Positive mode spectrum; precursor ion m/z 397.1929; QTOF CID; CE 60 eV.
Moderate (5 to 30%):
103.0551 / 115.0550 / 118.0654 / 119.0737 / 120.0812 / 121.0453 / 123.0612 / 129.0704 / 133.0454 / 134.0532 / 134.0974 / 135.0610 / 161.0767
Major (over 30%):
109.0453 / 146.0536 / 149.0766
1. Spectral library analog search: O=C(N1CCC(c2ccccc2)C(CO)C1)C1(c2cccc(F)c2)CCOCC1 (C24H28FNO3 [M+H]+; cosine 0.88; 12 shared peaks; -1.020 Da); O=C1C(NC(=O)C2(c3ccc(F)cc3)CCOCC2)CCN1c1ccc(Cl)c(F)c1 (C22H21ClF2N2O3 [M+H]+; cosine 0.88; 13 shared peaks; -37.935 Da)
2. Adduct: [M+H]+
3. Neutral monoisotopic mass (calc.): 396.1849
4. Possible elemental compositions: C18H29ClN6S (-1.7 ppm), C23H25FN2O3 (+1.8 ppm), C13H26F2N8O2S (-2.8 ppm), C18H28N4O4S (+6.3 ppm); 90 CHNOPSFCl formulas within 10 ppm
5. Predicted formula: C23H25FN2O3
6. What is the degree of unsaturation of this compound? 12
7. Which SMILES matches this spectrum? Cc1ccc(N2CCN(C(=O)C3(c4cccc(F)c4)CCOCC3)CC2=O)cc1
